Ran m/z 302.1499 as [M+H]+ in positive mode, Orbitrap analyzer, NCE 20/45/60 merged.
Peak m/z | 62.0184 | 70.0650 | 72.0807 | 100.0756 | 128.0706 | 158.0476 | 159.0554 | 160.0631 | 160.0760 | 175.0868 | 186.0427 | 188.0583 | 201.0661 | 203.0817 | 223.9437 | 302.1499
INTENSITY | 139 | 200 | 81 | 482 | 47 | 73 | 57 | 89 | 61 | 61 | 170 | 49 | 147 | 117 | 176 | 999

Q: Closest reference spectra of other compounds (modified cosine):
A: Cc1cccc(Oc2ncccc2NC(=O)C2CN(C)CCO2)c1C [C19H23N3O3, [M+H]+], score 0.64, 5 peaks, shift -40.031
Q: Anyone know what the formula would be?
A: C16H19N3O3
Q: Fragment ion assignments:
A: 186.0427 C10H6N2O2+; 100.0756 C5H10NO+; 70.0650 C4H8N+
Q: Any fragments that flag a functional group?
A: 100.0756 = methylene-morpholinium
Q: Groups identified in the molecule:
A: amide; methoxy; tertiary amine; benzene ring; pyridine; morpholine
Q: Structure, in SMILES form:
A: COc1ccc(NC(=O)C2CN(C)CCO2)c2cccnc12
